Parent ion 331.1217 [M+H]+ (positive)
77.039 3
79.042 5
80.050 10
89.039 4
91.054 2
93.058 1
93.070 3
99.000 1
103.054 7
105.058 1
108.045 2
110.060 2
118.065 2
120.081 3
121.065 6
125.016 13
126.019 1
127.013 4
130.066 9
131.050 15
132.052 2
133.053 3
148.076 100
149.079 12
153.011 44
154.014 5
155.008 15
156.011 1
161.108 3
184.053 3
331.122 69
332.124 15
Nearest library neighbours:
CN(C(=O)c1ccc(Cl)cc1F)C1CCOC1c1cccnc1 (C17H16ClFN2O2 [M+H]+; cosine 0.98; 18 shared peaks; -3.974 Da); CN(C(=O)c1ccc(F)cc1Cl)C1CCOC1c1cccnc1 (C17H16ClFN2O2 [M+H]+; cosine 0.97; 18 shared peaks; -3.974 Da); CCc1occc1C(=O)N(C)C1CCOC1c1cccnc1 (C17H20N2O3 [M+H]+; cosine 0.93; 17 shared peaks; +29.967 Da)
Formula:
C18H19ClN2O2
RDBE:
10
Best-matching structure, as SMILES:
Cc1ccc(C(=O)N(C)C2CCOC2c2cccnc2)c(Cl)c1
Which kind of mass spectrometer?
Bruker timsTOF Pro 2
Collision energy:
stepped 20/40/60 eV
Collision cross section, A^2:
177.4
